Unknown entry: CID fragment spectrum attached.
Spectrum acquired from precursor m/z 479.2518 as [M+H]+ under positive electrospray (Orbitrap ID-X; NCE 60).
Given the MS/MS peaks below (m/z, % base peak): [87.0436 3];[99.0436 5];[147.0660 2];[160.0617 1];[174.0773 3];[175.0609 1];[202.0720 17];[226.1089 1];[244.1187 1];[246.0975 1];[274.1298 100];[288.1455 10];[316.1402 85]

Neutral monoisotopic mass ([M+H]+): 479.2518 - 1.0073 = 478.2445 Da
The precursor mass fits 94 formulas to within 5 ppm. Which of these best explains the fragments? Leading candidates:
C24H30N8O3 +0.9 ppm, 100%
C19H39ClF3N4O2P -1.3 ppm, 99%
C21H31FN8O4 -1.5 ppm, 100%
Rather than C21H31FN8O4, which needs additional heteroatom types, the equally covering C24H30N8O3 is selected (+0.9 ppm, RDBE 14).
Candidate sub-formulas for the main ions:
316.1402 C15H18N5O3+, loss of C9H13N3
288.1455 C14H18N5O2+, loss of C10H13N3O
274.1298 C13H16N5O2+, loss of C11H15N3O
202.0720 C9H8N5O+, loss of C15H23N3O2
174.0773 C8H8N5+, loss of C16H23N3O3
99.0436 C5H7O2+, loss of C19H24N8O
Fragment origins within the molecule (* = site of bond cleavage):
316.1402 *C(=O)CCc1nnc2ccc(N3CCC4(CC3)OCCO4)nn12
288.1455 *CCc1nnc2ccc(N3CCC4(CC3)OCCO4)nn12
274.1298 *Cc1nnc2ccc(N3CCC4(CC3)OCCO4)nn12
Verdict: n1nc(CCC(=O)N2CCN(c3ccccn3)CC2)n2nc(N3CCC4(CC3)OCCO4)ccc12 (formula C24H30N8O3).
